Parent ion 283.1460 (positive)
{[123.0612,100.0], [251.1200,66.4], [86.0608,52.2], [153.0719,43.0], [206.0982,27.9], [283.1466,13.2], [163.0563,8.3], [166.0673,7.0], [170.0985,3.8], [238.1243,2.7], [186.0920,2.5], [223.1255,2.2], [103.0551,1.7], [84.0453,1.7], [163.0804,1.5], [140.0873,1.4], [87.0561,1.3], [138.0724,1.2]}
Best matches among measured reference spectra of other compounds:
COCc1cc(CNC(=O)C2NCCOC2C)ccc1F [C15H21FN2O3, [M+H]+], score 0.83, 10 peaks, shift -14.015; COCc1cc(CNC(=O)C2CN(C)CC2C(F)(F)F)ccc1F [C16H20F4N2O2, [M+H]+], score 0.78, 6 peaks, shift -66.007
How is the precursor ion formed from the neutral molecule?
[M+H]+
Formulas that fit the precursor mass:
C14H19FN2O3 (+2.7 ppm), C12H24FO4P (-3.2 ppm), C7H22N8S2 (-7.7 ppm), C9H22N4O4S (+9.0 ppm), C11H23FN2O3S (-9.3 ppm); 24 CHNOPSFCl formulas within 10 ppm
Write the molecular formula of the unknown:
C14H19FN2O3
What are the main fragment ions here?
251.1200 C13H16FN2O2+, 123.0612 C8H8F+, 86.0608 C4H8NO+
Proposed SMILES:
c1cc(F)c(COC)cc1CNC(=O)C1COCCN1
Which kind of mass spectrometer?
Bruker timsTOF Pro 2
Energy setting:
20 eV
Collision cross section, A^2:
159.0
